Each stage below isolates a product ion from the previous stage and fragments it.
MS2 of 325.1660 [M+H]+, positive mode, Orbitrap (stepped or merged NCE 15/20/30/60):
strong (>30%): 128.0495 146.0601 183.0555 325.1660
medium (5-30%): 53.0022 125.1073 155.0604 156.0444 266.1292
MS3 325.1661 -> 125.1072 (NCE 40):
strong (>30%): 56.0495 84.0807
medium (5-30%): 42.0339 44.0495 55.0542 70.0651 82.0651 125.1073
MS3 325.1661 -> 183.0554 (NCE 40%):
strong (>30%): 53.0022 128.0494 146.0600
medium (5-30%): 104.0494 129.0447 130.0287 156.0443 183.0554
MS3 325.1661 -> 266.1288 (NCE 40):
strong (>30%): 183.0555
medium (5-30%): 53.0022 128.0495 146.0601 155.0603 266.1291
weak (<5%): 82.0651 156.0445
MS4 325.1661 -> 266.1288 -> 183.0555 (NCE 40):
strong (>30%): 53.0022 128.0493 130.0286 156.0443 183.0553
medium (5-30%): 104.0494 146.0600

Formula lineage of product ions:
C18H21N4O2+ -(C11H8N2O2)-> C7H13N2+
C18H21N4O2+ -(C7H14N2O)-> C11H7N2O+
C18H21N4O2+ -(C2H5NO)-> C16H16N3O+ -(C5H9N)-> C11H7N2O+
{"formula": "C18H20N4O2", "smiles": "CNC(=O)C1CCCN(C(=O)c2cncnc2-c2ccccc2)C1"}
